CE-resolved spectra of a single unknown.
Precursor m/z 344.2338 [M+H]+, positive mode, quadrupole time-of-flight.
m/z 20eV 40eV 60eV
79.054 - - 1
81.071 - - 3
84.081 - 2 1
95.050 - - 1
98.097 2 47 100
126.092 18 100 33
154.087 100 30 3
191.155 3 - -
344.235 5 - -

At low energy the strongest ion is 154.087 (C8H12NO2+), but at high energy 98.097 (C6H12N+) outgrows it.
Identify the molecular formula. C20H29N3O2. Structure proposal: Cc1cccc(NC2CCN(C(=O)CN3CCCCCC3=O)CC2)c1.
